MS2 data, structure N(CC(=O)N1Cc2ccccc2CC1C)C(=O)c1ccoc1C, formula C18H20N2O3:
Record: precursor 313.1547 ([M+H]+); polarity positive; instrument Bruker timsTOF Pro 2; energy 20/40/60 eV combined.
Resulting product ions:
MZ;norm. int. [%];ion
166.0510;17;C8H8NO3+
148.1135;80;C10H14N+
138.0560;9;C7H8NO2+
131.0858;5;C10H11+
109.0294;100;C6H5O2+
91.0548;2;C7H7+
